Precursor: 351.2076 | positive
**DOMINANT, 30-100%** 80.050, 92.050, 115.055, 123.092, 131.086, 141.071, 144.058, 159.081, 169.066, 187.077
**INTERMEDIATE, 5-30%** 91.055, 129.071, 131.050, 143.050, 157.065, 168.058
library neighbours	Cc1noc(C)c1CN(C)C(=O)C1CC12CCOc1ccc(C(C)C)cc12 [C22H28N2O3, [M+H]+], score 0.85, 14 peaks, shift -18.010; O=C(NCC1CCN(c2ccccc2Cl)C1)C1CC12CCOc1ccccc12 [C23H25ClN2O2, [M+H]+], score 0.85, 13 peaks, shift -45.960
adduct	[M+H]+
candidate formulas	C9H25F3N8O3 (+0.4 ppm), C19H27FN2O3 (-0.7 ppm), C22H26N2O2 (+2.6 ppm), C27H26 (-8.9 ppm); 32 CHNOPSFCl formulas within 10 ppm
formula	C22H26N2O2
precursor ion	C22H27N2O2+
smiles	CC(C)c1ccc2c(c1)C1(CCO2)CC1C(=O)N(C)Cc1ccccn1
instrument	Bruker timsTOF Pro 2
collision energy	60 eV
ccs	192.6
